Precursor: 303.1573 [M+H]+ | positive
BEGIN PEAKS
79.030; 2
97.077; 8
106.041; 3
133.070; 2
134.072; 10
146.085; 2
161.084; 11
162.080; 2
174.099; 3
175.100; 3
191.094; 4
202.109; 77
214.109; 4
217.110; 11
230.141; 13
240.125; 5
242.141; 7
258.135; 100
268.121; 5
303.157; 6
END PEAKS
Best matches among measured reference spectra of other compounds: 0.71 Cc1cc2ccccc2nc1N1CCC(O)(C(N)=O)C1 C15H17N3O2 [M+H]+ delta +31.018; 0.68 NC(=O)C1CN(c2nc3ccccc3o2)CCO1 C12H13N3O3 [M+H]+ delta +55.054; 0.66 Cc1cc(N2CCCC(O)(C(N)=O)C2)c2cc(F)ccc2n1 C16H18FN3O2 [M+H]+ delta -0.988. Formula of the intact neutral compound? C14H18N6O2. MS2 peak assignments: 258.135 C13H16N5O+, 230.141 C12H16N5+, 202.109 C10H12N5+, 161.084 C8H9N4+, 134.072 C7H8N3+. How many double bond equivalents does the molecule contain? 9. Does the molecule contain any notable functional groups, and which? amide, alcohol, pyrrolidine, pyrazole. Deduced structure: Cc1cc(C)n(-c2ccc(N3CCC(O)(C(N)=O)C3)nn2)n1. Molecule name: 1-[6-(3,5-dimethyl-1H-pyrazol-1-yl)pyridazin-3-yl]-3-hydroxypyrrolidine-3-carboxamide. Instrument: Bruker timsTOF Pro 2. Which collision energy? 40 eV. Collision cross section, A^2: 174.8.
